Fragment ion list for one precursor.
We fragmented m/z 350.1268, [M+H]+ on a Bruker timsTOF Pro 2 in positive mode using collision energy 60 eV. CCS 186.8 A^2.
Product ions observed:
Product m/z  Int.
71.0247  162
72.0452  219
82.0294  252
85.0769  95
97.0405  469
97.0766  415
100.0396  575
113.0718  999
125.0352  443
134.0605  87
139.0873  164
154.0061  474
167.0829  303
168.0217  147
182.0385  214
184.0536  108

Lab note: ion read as [M+H]+, so M = 350.1268 - 1.0073 = 349.1195 Da.
Mass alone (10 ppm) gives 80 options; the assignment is C17H20ClN3O3, error +0.6 ppm, RDBE 9.
Fragment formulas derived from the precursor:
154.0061 C7H5ClNO+, loss of C10H16N2O2
125.0352 C5H5N2O2+, loss of C12H16ClNO
113.0718 C5H9N2O+, loss of C12H12ClNO2
100.0396 C4H6NO2+, loss of C13H15ClN2O
97.0766 C5H9N2+, loss of C12H12ClNO3
97.0405 C4H5N2O+, loss of C13H16ClNO2
82.0294 C4H4NO+, loss of C13H17ClN2O2
Which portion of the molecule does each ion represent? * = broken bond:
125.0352 *C(=O)CCc1nnc(*)o1
113.0718 *c1nnc(C(C)C)o1
Spectrum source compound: CC1CN(C(=O)CCc2nnc(C(C)C)o2)c2cccc(Cl)c2O1, C17H20ClN3O3.
